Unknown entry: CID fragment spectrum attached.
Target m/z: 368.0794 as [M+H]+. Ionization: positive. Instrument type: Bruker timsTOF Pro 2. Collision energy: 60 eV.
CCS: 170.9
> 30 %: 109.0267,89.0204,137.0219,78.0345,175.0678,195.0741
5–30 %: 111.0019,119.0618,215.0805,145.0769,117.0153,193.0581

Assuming [M+H]+, subtracting the adduct gives 368.0794 - 1.0073 = 367.0721 Da for the neutral.
Accurate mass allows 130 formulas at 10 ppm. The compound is C15H12F3N5OS (+1.8 ppm, 11 rings plus double bonds).
With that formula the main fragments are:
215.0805 C10H10F3N2+, loss of C5H3N3OS
193.0581 C7H8F3N2O+, loss of C8H5N3S
109.0267 C4H4F3+, loss of C11H9N5OS
89.0204 C4H3F2+, loss of C11H10FN5OS
Substructure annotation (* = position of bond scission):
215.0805 *C1(C(F)(F)F)CCN(c2ccccn2)C1
Pretty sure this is FC(F)(F)C1(c2nc(-c3ccsn3)no2)CCN(c2ccccn2)C1 - formula checks out as C15H12F3N5OS.
